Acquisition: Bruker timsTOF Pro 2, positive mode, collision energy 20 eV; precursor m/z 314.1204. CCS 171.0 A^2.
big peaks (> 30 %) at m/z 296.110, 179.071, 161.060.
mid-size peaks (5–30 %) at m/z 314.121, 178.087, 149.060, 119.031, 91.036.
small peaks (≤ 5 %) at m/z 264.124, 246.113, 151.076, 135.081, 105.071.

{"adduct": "[M+H]+", "precursor_ion": "C15H18F2NO4+", "neutral_losses": "H2O (water) to 296.110", "formula": "C15H17F2NO4", "rdbe": "7", "groups": "carboxylic acid, amide, methoxy, benzene ring", "smiles": "COc1cc(C(=O)O)ccc1CCNC(=O)C1(C)CC1(F)F"}
